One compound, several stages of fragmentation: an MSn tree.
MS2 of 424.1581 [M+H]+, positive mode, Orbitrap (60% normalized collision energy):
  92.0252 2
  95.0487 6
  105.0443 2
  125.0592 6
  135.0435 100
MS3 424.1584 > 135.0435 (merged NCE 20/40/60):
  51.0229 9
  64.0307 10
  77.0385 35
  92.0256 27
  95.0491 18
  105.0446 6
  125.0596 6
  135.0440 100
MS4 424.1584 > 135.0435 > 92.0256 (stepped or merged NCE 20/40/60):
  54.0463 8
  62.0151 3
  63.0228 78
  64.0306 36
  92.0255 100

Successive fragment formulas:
C24H26NO4S+ -(C16H19NO2S)-> C8H7O2+ -(C2H3O)-> C6H4O+
{"formula": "C24H25NO4S", "smiles": "COc1ccc(C(=O)CC(Sc2ccccc2N)c2ccc(OC)c(OC)c2)cc1"}
